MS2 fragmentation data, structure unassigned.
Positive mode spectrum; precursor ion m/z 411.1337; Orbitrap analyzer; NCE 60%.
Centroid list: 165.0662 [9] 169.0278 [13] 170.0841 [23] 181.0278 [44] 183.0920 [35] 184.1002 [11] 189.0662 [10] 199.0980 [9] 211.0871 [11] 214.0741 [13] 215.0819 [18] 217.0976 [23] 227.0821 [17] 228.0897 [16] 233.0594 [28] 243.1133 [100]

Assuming [M+H]+, subtracting the adduct gives 411.1337 - 1.0073 = 410.1264 Da for the neutral.
Elemental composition C20H19ClN6O2 (+1.5 ppm, RDBE 14), picked from 104 formulas within 5 ppm.
Annotated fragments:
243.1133 C14H15N2O2+, loss of C6H5ClN4
227.0821 C13H11N2O2+, loss of C7H9ClN4
217.0976 C12H13N2O2+, loss of C8H7ClN4
215.0819 C12H11N2O2+, loss of C8H9ClN4
211.0871 C13H11N2O+, loss of C7H9ClN4O
183.0920 C12H11N2+, loss of C8H9ClN4O2
181.0278 C7H6ClN4+, loss of C13H14N2O2
170.0841 C11H10N2+, loss of C9H10ClN4O2
169.0278 C6H6ClN4+, loss of C14H14N2O2
Which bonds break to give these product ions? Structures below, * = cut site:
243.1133 *CCC(CC*)c1nc2ccc(C(=O)OC)cc2[nH]1
169.0278 *N(*)c1ncnc2[nH]cc(Cl)c12
Note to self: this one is COC(=O)c1ccc2nc(C3CCN(c4ncnc5[nH]cc(Cl)c45)CC3)[nH]c2c1, C20H19ClN6O2.
